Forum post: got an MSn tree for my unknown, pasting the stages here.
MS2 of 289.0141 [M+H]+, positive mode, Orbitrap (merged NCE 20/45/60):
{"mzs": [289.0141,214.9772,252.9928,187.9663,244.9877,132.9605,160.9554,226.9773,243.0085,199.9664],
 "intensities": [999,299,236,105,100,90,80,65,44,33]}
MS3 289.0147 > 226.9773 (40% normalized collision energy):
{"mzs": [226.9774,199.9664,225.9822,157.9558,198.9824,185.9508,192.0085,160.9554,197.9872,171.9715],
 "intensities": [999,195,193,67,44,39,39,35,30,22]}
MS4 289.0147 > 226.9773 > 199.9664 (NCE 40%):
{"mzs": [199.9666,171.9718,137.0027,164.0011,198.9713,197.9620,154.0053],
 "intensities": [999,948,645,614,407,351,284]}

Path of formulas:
C11H11Cl2N2O3+ -(C2H6O2)-> C9H5Cl2N2O+ -(CHN)-> C8H4Cl2NO+
Formula: C11H10Cl2N2O3
Smiles: OC1CN(c2nc3cc(Cl)cc(Cl)c3o2)CC1O
Name: 1-(5,7-dichloro-1,3-benzoxazol-2-yl)pyrrolidine-3,4-diol
